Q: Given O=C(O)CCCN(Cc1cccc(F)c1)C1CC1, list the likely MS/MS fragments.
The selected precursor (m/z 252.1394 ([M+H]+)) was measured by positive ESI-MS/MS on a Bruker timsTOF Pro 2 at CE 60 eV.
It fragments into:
109.0452:100[C7H6F+] 83.0295:57 89.0389:6[C7H5+] 70.0654:3[C4H8N+]
